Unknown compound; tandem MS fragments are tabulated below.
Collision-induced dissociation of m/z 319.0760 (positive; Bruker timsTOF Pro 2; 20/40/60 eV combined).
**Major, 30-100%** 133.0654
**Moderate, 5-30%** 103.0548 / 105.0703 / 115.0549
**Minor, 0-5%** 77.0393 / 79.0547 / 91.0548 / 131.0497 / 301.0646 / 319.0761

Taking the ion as [M+H]+, the neutral mass is 319.0760 - 1.0073 = 318.0687 Da.
Accurate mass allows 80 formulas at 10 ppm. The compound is C15H14N2O4S (+4.1 ppm, 10 rings plus double bonds).
Interpreting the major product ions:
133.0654 C9H9O+, loss of C6H6N2O3S
115.0549 C9H7+, loss of C6H8N2O4S
105.0703 C8H9+, loss of C7H6N2O4S
103.0548 C8H7+, loss of C7H8N2O4S
79.0547 C6H7+, loss of C9H8N2O4S
77.0393 C6H5+, loss of C9H10N2O4S; phenyl
These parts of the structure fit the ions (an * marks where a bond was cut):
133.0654 *C1OCCc2ccccc21
105.0703 *CCc1ccccc1*
103.0548 *CCc1ccccc1*
79.0547 *c1ccccc1*
Pretty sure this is O=C(O)c1csc(CNC(=O)C2OCCc3ccccc32)n1 - formula checks out as C15H14N2O4S.
